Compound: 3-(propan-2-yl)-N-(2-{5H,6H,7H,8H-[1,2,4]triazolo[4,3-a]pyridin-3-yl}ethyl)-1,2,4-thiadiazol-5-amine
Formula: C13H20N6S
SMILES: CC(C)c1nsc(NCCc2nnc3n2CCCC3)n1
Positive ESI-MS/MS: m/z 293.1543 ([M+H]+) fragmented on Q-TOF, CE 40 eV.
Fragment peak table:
mz         I(rel)     assignment
--------------------------------
150.1032   999        C8H12N3+
108.0560   70         C5H6N3+
156.0596   50         C6H10N3S+
